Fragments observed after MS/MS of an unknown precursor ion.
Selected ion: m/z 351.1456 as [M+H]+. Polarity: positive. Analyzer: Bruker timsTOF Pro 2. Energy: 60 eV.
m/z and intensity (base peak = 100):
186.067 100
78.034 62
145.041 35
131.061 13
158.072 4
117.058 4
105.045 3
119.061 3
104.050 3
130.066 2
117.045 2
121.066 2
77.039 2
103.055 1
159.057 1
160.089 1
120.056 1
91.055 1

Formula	C19H18N4O3
Smiles	COC(=O)c1ccc(C)c(NC(=O)c2cnn(-c3ccccn3)c2C)c1
